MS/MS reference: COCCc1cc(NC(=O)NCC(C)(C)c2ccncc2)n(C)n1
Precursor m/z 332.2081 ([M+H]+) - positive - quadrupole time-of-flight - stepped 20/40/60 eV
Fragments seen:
m/z | Relative | annotation
--- | --- | ---
106.066 | 12 | C7H8N+
109.065 | 4 | 
121.090 | 8 | C8H11N+
122.097 | 8 | C8H12N+
124.088 | 40 | C6H10N3+
150.067 | 47 | C7H8N3O+
151.124 | 4 | C9H15N2+
156.114 | 14 | C7H14N3O+
177.103 | 10 | C10H13N2O+
182.093 | 26 | C8H12N3O2+
300.183 | 7 | C16H22N5O+
332.209 | 100 | C17H26N5O2+
Ion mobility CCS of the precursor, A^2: 171.7
